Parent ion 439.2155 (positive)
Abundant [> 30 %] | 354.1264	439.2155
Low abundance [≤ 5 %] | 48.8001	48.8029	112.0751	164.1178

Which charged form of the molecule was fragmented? [M+H]+
Molecular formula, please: C24H30N4O2S
Determine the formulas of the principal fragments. 354.1264 C19H20N3O2S+
Can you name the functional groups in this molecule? amide, pyridine, piperidine, piperazine, thiophene
Compound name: 1-[2-(PIPERIDINE-1-CARBONYL)-4,5,6,7-TETRAHYDRO-1-BENZOTHIOPHENE-5-CARBONYL]-4-(PYRIDIN-2-YL)PIPERAZINE
Deduced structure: O=C(c1cc2c(s1)CCC(C(=O)N1CCN(c3ccccn3)CC1)C2)N1CCCCC1
Which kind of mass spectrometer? Orbitrap ID-X
CE: NCE 20%
